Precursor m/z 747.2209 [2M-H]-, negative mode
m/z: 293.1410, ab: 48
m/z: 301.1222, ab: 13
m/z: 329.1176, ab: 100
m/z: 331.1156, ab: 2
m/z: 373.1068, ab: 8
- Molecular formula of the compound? C18H19ClN4O3
- Precursor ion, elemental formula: C36H37Cl2N8O6-
- Assign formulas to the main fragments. 329.1176 C17H18ClN4O-; 301.1222 C16H18ClN4-; 293.1410 C17H17N4O-
- Which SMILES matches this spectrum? CC(C(=O)O)c1cccc(NC(=O)c2nc(N3CCCC3)ncc2Cl)c1
- Name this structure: 2-{3-[5-chloro-2-(pyrrolidin-1-yl)pyrimidine-4-amido]phenyl}propanoic acid
- Instrument: Bruker timsTOF Pro 2
- Energy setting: 40 eV
- Collision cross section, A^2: 253.0
